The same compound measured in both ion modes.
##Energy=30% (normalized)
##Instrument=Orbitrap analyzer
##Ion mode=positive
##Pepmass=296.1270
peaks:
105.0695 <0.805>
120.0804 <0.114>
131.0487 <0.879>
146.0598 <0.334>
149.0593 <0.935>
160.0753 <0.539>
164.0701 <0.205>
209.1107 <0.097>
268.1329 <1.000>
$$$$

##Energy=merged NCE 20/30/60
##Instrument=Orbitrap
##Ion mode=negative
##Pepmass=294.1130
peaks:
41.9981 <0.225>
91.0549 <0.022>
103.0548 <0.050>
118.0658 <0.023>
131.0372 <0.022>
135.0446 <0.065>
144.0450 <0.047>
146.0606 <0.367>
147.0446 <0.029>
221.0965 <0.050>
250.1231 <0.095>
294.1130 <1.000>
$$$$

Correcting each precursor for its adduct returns 295.1197 from 296.1270 as [M+H]+, 295.1203 from 294.1130 as [M-H]-.
formula	C18H17NO3
fragments	from the [M-H]- precursor, 250.1231 C17H16NO-, 221.0965 C16H13O-, 146.0606 C9H8NO-, 135.0446 C8H7O2-, 41.9981 CNO-
smiles	O=C(O)c1ccc(CCNC(=O)C2Cc3ccccc32)cc1
